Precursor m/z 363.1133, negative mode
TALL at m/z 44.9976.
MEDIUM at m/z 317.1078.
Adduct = [M+HCOO]-
Candidate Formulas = C15H18N4O2S (+0.2 ppm), C10H18F4N4OS (+4.3 ppm), C13H25Cl2FO3 (-4.3 ppm); 28 CHNOPSFCl formulas within 5 ppm
Formula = C15H18N4O2S
Fragments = 317.1078 C15H17N4O2S-
Rdbe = 9
Smiles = CC(=O)Nc1cnn(C2CCN(C(=O)c3cc(C)cs3)C2)c1
Instrument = Orbitrap ID-X
Collision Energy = 20% (normalized)
